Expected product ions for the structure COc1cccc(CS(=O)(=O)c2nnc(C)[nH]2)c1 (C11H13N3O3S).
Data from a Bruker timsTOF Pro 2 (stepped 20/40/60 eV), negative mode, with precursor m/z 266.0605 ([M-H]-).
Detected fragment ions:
66.0088 (14) (C2N3-)
81.0324 (7)
97.0278 (3)
144.9949 (81)
266.0606 (100) (C11H12N3O3S-)
